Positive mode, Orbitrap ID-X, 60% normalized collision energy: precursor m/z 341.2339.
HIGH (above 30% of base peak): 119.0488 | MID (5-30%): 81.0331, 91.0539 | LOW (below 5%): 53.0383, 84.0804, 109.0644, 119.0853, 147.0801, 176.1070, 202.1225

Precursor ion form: [M+H]+
Exact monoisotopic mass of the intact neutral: 340.2263
Identify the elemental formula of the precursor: C20H29N4O+
Any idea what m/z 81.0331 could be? C5H5O+
Give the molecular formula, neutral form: C20H28N4O
In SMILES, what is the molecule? Cc1cc(C)n(CCN2CCCN(C(=O)c3ccccc3C)CC2)n1
